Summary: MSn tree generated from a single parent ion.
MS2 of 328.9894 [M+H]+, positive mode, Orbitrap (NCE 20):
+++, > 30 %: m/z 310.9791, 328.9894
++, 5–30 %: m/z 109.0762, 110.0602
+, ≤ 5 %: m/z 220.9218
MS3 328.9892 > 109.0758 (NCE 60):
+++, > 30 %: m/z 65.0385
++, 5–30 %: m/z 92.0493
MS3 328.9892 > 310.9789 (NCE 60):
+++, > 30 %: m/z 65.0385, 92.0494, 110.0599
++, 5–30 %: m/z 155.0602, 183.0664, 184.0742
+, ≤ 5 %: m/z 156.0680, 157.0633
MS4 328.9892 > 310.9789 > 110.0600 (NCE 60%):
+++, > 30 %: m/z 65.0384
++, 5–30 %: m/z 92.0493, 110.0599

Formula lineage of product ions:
C10H10IN4O+ -(C4HIN2O)-> C6H9N2+
C10H10IN4O+ -(H2O)-> C10H8IN4+
Formula	C10H9IN4O
Smiles	c1(I)cn[nH]c1C(=O)NCc1ccccn1
